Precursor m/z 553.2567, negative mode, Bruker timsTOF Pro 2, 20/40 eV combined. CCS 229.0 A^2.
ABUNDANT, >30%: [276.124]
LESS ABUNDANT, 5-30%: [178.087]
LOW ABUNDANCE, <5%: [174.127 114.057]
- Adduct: [2M-H]-
- Theoretical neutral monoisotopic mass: 277.1314
- Based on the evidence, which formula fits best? C15H19NO4
- Precursor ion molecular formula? C30H37N2O8-
- Label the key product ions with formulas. 276.124 C15H18NO4-, 178.087 C10H12NO2-, 174.127 C12H16N-
- Structure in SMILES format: Cc1ccc(OCC(=O)N2CCC(C(=O)O)C2)cc1C
